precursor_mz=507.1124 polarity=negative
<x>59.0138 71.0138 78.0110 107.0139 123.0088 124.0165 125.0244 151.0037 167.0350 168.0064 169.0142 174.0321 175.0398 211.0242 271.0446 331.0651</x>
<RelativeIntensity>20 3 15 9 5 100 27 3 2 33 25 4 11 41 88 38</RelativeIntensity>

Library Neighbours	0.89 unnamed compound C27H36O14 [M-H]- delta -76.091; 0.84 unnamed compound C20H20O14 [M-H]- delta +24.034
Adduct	[M-H]-
Candidate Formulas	C18H24N2O15 (+4.0 ppm), C23H24O13 (-4.0 ppm), C22H23Cl2F5N4 (-4.6 ppm); 274 CHNOPSFCl formulas within 5 ppm
Formula	C23H24O13
Smiles	O=C(OCC1OC(OC2CCC(=O)c3c(O)ccc(O)c32)C(O)C(O)C1O)c1cc(O)c(O)c(O)c1
Instrument	Orbitrap ID-X, MSn scans merged into one pseudo-MS2
Collision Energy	merged NCE 20/30/40/60
